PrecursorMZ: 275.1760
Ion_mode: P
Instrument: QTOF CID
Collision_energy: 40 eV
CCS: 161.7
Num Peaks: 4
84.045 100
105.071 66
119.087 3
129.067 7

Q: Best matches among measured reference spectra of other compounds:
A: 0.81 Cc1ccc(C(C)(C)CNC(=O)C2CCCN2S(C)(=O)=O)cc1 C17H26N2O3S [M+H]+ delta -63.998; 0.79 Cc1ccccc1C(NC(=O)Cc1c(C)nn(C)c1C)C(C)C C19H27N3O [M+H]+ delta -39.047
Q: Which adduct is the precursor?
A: [M+H]+
Q: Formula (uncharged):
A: C16H22N2O2
Q: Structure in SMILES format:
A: Cc1ccccc1CC(C)(C)NC(=O)C1CCC(=O)N1
